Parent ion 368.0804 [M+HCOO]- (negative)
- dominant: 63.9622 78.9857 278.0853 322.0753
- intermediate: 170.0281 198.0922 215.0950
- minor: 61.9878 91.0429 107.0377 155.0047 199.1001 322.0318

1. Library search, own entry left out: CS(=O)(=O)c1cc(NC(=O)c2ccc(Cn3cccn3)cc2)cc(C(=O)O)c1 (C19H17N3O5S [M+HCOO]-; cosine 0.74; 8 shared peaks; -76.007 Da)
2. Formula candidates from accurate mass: C8H12ClF2N9O (+0.2 ppm), C13H19F2NO2S2 (-1.0 ppm), C15H17NO5S (-1.7 ppm), C8H20ClFN3O5P (+2.7 ppm), C15H15ClFN3O2 (-4.6 ppm); 29 CHNOPSFCl formulas within 5 ppm
3. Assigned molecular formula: C15H17NO5S
4. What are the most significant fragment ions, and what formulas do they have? 322.0753 C15H16NO5S-; 278.0853 C14H16NO3S-; 215.0950 C13H13NO2-; 199.1001 C13H13NO-; 198.0922 C13H12NO-; 170.0281 C7H8NO2S-; 78.9857 CH3O2S-; 63.9622 O2S-
5. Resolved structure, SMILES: CS(=O)(=O)c1cc(NC(=O)CC2C=CCC2)cc(C(=O)O)c1
6. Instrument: Orbitrap ID-X, MSn scans merged into one pseudo-MS2
7. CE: stepped or merged NCE 15/20/40/60
